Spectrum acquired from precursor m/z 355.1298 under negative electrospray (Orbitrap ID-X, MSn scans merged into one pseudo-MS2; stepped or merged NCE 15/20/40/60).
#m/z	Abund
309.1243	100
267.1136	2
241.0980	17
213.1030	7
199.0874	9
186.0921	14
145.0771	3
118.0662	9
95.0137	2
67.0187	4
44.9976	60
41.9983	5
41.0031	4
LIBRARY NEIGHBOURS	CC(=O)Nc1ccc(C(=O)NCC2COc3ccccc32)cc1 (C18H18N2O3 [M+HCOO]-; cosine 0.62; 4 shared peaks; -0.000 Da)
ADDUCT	[M+HCOO]-
NEUTRAL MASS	310.1317
CANDIDATE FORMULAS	C18H18N2O3 (-0.5 ppm), C15H22ClF3O (+1.5 ppm), C10H22N4O5S (+1.6 ppm), C15H19FN2O4 (-4.2 ppm), C11H15FN8O2 (+4.5 ppm); 20 CHNOPSFCl formulas within 5 ppm
FORMULA	C18H18N2O3
FRAGMENTS	309.1243 C18H17N2O3-; 241.0980 C14H13N2O2-; 199.0874 C12H11N2O-; 186.0921 C12H12NO-; 118.0662 C8H8N-
NEUTRAL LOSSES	CH2O2 (formic acid from the adduct) to 309.1243
RDBE	11
SMILES	C1c2cc(NC(=O)C3CC3)ccc2CCN1C(=O)c1ccco1
